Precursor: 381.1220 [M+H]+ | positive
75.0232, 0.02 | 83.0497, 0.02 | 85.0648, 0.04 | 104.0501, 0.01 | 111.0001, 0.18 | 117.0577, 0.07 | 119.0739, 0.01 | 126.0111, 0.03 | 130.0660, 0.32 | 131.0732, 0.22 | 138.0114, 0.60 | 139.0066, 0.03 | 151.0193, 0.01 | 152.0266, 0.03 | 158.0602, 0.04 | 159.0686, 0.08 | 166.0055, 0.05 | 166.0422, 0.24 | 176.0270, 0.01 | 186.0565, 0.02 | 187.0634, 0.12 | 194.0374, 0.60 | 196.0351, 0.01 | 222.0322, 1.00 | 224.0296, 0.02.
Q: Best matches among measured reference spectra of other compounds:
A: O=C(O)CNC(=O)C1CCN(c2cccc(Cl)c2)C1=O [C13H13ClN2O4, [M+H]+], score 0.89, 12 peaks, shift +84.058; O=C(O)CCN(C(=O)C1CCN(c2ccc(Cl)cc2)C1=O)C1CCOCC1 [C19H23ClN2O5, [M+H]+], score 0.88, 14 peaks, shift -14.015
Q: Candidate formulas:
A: C11H18ClF5N6O (-0.9 ppm), C10H23Cl2FN6O4 (+1.4 ppm), C18H21ClN2O5 (+2.2 ppm), C16H25FO5S2 (+5.2 ppm), C18H22Cl2N4O (-6.2 ppm); 147 CHNOPSFCl formulas within 10 ppm
Q: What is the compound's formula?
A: C18H21ClN2O5
Q: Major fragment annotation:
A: 222.0322 C11H9ClNO2+, 194.0374 C10H9ClNO+, 166.0422 C9H9ClN+, 138.0114 C7H5ClN+, 131.0732 C9H9N+, 130.0660 C9H8N+, 117.0577 C8H7N+, 111.0001 C6H4Cl+
Q: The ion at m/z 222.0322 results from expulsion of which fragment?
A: C7H13NO3
Q: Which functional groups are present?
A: carboxylic acid, amide, lactam, benzene ring, aryl chloride
Q: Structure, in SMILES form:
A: O=C(O)CN(C(=O)C1CCN(c2ccc(Cl)cc2)C1=O)C1CCOCC1
Q: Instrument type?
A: Bruker timsTOF Pro 2
Q: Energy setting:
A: 60 eV
Q: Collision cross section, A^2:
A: 191.2
